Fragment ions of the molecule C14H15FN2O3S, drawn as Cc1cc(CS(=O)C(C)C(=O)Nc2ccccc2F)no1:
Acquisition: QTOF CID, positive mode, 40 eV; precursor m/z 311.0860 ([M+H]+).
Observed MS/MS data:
<pre>
96.0439 <27%>
97.0531 <65%>
109.0460 <56%>
111.0488 <42%>
112.0567 <81%>
119.0737 <59%>
122.0535 <27%>
123.0614 <42%>
124.0670 <22%>
128.0171 <23%>
138.0723 <37%>
144.0123 <27%>
147.0686 <34%>
148.0766 <100%>
166.0671 <97%>
167.0745 <53%>
</pre>
